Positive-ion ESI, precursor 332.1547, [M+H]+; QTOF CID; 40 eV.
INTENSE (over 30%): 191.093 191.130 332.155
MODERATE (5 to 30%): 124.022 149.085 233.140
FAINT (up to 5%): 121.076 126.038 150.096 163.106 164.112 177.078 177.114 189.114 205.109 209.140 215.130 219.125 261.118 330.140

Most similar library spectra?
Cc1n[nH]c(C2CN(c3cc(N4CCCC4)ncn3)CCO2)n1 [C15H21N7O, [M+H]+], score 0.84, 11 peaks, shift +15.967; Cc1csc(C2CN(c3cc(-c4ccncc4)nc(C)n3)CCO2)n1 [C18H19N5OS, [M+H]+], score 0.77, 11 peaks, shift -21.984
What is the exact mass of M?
331.1467
Candidate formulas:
C11H24F2N3O4P (+0.5 ppm), C11H25NO10 (-1.3 ppm), C16H21N5OS (+2.2 ppm), C15H26ClN3OS (-3.3 ppm), C15H25NO5S (+6.3 ppm); 42 CHNOPSFCl formulas within 10 ppm
Empirical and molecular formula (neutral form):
C16H21N5OS
Exercise: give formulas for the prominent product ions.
233.140 C12H17N4O+, 219.125 C11H15N4O+, 191.130 C10H15N4+, 191.093 C9H11N4O+, 189.114 C10H13N4+, 177.114 C9H13N4+, 124.022 C6H6NS+
What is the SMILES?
Cc1csc(C2CN(c3cc(N4CCCC4)ncn3)CCO2)n1
